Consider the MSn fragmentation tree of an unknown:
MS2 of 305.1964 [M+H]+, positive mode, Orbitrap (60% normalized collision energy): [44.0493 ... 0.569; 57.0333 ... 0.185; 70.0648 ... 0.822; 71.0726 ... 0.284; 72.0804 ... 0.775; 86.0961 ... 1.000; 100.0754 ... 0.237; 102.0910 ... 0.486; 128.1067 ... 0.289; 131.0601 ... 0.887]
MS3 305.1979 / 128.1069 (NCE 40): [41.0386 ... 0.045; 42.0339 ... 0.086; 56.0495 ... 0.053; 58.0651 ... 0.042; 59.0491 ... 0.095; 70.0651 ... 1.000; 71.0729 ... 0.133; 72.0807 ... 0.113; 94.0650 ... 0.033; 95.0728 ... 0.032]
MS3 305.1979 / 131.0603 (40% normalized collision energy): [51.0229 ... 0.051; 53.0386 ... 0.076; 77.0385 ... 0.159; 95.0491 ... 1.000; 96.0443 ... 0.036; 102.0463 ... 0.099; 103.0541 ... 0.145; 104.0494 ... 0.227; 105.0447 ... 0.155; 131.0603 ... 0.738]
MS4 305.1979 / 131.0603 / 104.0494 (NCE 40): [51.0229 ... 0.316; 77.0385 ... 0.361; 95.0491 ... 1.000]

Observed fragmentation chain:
C16H25N4O2+, minus C9H11N3O gives C7H14NO+
C16H25N4O2+, minus C8H18N2O2 gives C8H7N2+, minus CHN gives C7H6N+
Question: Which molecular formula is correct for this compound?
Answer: C16H24N4O2
Question: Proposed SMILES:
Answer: CC1COCC(CO)(CNCc2cccc3[nH]ncc23)N1C
